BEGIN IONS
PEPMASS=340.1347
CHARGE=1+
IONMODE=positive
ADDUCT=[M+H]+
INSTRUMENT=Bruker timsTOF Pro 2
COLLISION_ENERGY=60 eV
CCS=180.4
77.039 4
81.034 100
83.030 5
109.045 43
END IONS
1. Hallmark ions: 109.045 = fluorobenzyl
2. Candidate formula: C20H18FNO3
3. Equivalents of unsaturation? 12
4. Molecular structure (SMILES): O=C(COc1ccccc1)N(Cc1ccc(F)cc1)Cc1ccco1
5. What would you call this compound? N-[(4-fluorophenyl)methyl]-N-[(furan-2-yl)methyl]-2-phenoxyacetamide
